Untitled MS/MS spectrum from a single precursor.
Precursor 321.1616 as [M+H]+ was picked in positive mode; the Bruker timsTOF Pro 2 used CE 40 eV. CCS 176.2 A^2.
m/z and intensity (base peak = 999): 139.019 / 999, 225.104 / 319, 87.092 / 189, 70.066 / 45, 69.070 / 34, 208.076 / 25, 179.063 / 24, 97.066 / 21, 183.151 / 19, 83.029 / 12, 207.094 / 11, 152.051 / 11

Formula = C17H21FN2O3
Name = N-(1-cyclopentanecarbonylpyrrolidin-3-yl)-2-fluoro-4-hydroxybenzamide
Smiles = O=C(NC1CCN(C(=O)C2CCCC2)C1)c1ccc(O)cc1F
